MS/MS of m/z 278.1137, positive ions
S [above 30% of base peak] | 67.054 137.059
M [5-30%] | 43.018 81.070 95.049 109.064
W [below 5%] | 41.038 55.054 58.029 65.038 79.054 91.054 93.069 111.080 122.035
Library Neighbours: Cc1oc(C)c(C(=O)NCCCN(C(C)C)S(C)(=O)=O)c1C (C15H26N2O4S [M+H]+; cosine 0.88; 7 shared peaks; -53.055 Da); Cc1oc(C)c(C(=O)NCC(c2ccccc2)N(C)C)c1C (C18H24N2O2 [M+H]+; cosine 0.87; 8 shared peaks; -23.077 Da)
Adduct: [M+H]+
Candidate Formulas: C13H15N3O4 (+0.6 ppm), C11H17F2N3OS (+1.4 ppm), C10H19ClF3NO2 (+2.8 ppm), C9H19F3NO3P (+3.5 ppm), C10H16FN3O5 (-3.5 ppm); 9 CHNOPSFCl formulas within 5 ppm
Formula: C13H15N3O4
Smiles: Cc1oc(C)c(C)c1C(=O)Nc1cnn(CC(=O)O)c1
Instrument: Orbitrap ID-X
Collision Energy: NCE 60
